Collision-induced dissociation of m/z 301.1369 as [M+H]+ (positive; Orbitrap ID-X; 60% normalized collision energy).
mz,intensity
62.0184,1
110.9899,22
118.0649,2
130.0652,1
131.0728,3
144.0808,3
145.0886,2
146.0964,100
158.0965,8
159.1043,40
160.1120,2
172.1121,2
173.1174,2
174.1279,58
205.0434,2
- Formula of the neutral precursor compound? C17H20N2OS
- Notes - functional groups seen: amide, aniline nitrogen, benzene ring, thiophene
- Please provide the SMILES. CN1CCCc2cc(CCNC(=O)c3cccs3)ccc21
